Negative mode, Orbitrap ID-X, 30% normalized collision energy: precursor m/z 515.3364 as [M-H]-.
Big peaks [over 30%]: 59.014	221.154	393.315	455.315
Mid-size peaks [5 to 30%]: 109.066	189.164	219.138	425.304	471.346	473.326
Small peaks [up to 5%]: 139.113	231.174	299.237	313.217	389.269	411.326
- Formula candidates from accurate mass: C27H44N6O4 (+2.5 ppm), C31H48O6 (-2.7 ppm), C24H48ClF3N4O2 (+3.7 ppm), C23H48F3N4O3P (+4.0 ppm); 53 CHNOPSFCl formulas within 5 ppm
- Provide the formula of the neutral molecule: C31H48O6
- Pathway/superclass/class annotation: Terpenoids; Triterpenoids
- Which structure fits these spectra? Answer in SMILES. CC(=O)OC1CC2(C)C(CC(O)C3C4(C)CCC(O)C(C)C4CCC32C)C1=C(CCC=C(C)C)C(=O)O
- What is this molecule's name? fusidic acid
